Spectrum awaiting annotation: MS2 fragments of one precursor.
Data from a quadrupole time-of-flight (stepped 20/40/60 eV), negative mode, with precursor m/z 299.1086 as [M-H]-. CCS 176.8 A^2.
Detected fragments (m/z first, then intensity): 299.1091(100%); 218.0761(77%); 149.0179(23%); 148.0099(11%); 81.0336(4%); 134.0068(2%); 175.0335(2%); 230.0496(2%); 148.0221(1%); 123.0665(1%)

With [M-H]- as the ion type, we get M = 299.1086 + 1.0073 = 300.1159.
Candidate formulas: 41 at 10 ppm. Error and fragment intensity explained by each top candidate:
C8H15F3N6O3 +0.3 ppm, 98%
C14H16N6S +0.5 ppm, 99%
C9H19F2N4O3P -1.4 ppm, 98%
C13H21ClN4S -5.6 ppm, 98%
Coverage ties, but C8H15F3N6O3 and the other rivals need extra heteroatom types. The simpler C14H16N6S is right (+0.5 ppm; RDBE 10).
Product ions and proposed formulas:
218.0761 C11H12N3S-, loss of C3H3N3
149.0179 C7H5N2S-, loss of C7H10N4
148.0099 C7H4N2S-, loss of C7H11N4
81.0336 C3H3N3-, loss of C11H12N3S
Q: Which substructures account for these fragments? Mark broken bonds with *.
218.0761 *N1CCN(c2nc3ccccc3s2)CC1
149.0179 *N(*)c1nc2ccccc2s1
148.0099 *N(*)c1nc2ccccc2s1
81.0336 *Cc1nc[nH]n1
The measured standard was 2-{4-[(1H-1,2,4-triazol-3-yl)methyl]piperazin-1-yl}-1,3-benzothiazole (C14H16N6S), SMILES c1ccc2sc(N3CCN(Cc4nc[nH]n4)CC3)nc2c1.
